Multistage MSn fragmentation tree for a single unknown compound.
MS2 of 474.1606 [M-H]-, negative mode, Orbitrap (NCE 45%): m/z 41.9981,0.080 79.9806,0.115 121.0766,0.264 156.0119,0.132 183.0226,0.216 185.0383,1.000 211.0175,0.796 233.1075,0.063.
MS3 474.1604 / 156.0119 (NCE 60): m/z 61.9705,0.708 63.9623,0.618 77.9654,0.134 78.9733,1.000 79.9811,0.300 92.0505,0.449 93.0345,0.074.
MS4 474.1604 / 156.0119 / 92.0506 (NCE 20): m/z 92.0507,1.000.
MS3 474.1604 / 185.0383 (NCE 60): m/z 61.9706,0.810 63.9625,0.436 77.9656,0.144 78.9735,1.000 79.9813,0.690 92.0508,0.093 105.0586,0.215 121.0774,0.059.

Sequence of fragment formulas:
C25H24N5O3S-, minus C19H18N4O gives C6H6NO2S-
C25H24N5O3S-, minus C18H15N3O gives C7H9N2O2S-
1. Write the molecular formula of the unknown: C25H25N5O3S
2. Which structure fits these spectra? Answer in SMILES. NS(=O)(=O)c1cccc(CNC(=O)NCc2cn(Cc3ccccc3)nc2-c2ccccc2)c1
